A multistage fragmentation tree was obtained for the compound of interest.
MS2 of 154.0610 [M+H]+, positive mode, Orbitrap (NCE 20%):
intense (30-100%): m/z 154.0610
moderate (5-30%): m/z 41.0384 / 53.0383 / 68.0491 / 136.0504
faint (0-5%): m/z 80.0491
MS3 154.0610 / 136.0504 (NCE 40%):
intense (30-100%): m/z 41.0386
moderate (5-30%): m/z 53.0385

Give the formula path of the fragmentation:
C6H8N3O2+, minus H2O gives C6H6N3O+
Formula: C6H7N3O2
Smiles: C=CCn1cc(C(=O)O)nn1
